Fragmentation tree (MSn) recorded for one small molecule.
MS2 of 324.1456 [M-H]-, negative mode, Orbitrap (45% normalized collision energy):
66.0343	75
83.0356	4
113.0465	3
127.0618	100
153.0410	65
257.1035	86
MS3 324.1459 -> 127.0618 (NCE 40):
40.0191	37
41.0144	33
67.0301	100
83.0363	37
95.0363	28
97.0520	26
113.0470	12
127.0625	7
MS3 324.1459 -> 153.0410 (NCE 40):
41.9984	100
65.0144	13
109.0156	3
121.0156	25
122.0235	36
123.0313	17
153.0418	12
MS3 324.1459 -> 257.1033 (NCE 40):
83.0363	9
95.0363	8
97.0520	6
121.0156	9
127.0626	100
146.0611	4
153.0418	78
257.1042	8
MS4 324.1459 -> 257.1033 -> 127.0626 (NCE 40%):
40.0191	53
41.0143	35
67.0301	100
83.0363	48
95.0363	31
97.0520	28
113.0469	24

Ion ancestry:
C17H18N5O2- -(C13H11NO)-> C4H7N4O-
C17H18N5O2- -(C12H13N)-> C5H5N4O2-
C17H18N5O2- -(C4H5N)-> C13H13N4O2- -(C9H6O)-> C4H7N4O-
1. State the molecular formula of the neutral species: C17H19N5O2
2. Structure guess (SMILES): COCc1nc(NC(=O)CC(c2ccccc2)n2cccc2)n[nH]1
